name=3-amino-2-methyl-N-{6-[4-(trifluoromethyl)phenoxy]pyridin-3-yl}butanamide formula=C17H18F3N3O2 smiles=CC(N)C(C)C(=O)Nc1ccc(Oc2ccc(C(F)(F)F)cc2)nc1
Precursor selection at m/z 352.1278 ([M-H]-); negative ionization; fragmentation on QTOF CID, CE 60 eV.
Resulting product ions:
x=107.025 y=23; x=108.033 y=1000; x=135.020 y=209; x=145.027 y=125;
x=161.022 y=403; x=185.021 y=23; x=206.041 y=34; x=226.051 y=30;
x=253.059 y=40
